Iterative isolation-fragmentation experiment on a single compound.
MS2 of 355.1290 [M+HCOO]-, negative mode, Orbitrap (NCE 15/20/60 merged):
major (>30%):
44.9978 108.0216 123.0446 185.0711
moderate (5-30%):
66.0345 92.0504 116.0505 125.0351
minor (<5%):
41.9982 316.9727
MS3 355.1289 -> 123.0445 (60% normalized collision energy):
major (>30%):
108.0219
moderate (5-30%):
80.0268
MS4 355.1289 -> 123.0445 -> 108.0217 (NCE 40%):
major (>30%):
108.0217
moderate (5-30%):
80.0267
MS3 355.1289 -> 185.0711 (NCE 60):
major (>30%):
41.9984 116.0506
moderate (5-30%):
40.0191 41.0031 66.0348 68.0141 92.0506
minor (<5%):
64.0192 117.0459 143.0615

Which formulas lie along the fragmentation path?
C19H19N2O5- -(C12H12N2O3)-> C7H7O2- -(CH3)-> C6H4O2-
C19H19N2O5- -(C8H10O4)-> C11H9N2O-
Question: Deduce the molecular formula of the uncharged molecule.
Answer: C18H18N2O3
Question: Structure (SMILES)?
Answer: C(=O)(NCC#CCOc1ccccc1OC)Nc1ccccc1
